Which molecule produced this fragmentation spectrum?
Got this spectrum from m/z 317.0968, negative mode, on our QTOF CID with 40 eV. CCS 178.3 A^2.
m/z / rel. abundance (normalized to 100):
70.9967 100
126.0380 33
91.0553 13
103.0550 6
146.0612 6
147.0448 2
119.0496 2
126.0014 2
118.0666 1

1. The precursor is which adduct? [M-H]-
2. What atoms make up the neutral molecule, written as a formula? C16H18N2O3S
3. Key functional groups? carboxylic acid; amide; benzene ring; thiazole
4. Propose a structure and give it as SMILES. CCc1nc(C)c(C(=O)NC(Cc2ccccc2)C(=O)O)s1
